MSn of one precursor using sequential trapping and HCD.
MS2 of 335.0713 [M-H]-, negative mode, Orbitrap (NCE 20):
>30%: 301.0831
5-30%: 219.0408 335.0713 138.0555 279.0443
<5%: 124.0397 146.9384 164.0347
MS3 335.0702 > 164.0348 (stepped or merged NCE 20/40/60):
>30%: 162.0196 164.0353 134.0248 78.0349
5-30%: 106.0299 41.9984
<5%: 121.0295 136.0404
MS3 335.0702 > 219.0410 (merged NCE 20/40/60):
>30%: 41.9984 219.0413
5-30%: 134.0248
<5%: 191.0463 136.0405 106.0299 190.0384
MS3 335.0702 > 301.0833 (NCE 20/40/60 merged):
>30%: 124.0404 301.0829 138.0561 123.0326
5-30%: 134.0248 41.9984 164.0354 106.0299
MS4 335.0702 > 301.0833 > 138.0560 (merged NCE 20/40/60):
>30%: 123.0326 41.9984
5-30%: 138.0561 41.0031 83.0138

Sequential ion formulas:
C15H15N2O5S- -(C7H9NO2S)-> C8H6NO3-
C15H15N2O5S- -(C5H8OS)-> C10H7N2O4-
C15H15N2O5S- -(H2S)-> C15H13N2O5- -(C8H5NO3)-> C7H8NO2-
What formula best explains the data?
C15H16N2O5S
Q: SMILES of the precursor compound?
CC1SC(C)C(=O)N(CC(=O)Nc2ccc3c(c2)OCO3)C1=O
